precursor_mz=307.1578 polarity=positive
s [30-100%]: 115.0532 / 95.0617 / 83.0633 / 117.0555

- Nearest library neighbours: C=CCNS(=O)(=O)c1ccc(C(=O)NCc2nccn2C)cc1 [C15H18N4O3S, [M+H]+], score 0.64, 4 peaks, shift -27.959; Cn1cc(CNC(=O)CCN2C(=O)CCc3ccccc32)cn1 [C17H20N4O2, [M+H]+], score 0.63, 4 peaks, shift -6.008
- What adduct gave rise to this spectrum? [M+H]+
- Anyone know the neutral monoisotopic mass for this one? 306.1492
- Candidate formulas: C8H19FN10S (+2.1 ppm), C15H19FN4O2 (+4.3 ppm), C18H18N4O (+8.0 ppm), C10H19F5N4O (+8.6 ppm), C14H23FO6 (+8.7 ppm); 28 CHNOPSFCl formulas within 10 ppm
- Proposed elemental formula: C15H19FN4O2
- Identify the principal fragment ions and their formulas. 115.0532 C9H7+
- RDBE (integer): 8
- Identify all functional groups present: alcohol, urea, benzene ring, pyrazole, aryl fluoride
- Structure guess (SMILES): CC(O)C(NC(=O)NCc1cnn(C)c1)c1ccccc1F
- Which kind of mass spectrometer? Bruker timsTOF Pro 2
- Collision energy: 60 eV
- Collision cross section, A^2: 165.5
